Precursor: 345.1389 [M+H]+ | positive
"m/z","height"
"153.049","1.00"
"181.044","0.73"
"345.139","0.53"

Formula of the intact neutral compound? C17H20N4O2S. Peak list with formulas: 181.044 C8H9N2OS+; 153.049 C7H9N2S+. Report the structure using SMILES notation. CN1CCOc2ccc(NC(=O)C3CCCN3c3nccs3)cc21. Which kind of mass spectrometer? Bruker timsTOF Pro 2. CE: 20 eV. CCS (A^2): 185.1.
